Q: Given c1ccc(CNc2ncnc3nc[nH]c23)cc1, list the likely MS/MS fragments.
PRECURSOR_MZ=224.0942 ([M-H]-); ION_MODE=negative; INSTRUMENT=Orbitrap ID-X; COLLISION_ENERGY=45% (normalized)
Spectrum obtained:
s [> 30 %]: m/z 133.039
m [5–30 %]: m/z 132.031
w [≤ 5 %]: m/z 106.028
